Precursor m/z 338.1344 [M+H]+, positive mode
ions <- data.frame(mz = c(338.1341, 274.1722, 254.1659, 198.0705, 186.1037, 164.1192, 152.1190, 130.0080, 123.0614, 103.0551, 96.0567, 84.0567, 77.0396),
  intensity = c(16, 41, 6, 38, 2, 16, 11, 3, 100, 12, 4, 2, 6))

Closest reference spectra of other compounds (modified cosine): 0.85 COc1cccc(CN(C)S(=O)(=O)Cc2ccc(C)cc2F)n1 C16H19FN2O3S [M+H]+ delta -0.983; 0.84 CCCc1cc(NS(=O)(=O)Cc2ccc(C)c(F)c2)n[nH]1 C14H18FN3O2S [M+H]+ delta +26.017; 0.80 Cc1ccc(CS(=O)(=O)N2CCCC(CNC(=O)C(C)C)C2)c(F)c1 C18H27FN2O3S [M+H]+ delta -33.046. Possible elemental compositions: C16H20FN3O2S (+3.3 ppm), C10H22F3N3O4S (-3.5 ppm), C13H24FN3O2S2 (-6.7 ppm); 58 CHNOPSFCl formulas within 10 ppm. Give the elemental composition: C16H20FN3O2S. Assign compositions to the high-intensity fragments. 123.0614 C8H8F+. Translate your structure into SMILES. Cc1ccc(CS(=O)(=O)Nc2cc(C3CCCC3)[nH]n2)c(F)c1. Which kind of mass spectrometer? Bruker timsTOF Pro 2. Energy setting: stepped 20/40/60 eV. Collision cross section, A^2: 176.2.
